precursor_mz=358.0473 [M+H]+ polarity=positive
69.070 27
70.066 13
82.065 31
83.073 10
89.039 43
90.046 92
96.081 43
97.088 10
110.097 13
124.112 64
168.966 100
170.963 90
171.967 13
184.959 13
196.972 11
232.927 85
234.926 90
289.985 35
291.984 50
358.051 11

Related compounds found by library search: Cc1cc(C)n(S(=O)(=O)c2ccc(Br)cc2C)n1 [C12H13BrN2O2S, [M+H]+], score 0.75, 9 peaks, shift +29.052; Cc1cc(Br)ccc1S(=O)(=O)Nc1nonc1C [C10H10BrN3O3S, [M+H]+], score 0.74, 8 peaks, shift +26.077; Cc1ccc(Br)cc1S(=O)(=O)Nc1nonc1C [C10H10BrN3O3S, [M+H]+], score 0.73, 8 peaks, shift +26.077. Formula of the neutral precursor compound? C15H20BrNO2S. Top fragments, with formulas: 232.927 C7H6BrO2S+, 168.966 C7H6Br+, 124.112 C8H14N+, 96.081 C6H10N+, 90.046 C7H6+, 89.039 C7H5+, 82.065 C5H8N+, 69.070 C5H9+. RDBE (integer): 6. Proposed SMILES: Brc1cc(C)ccc1S(=O)(=O)N(C1CC1)C(C)C1CC1. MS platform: Bruker timsTOF Pro 2. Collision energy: stepped 20/40/60 eV. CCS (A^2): 162.6.
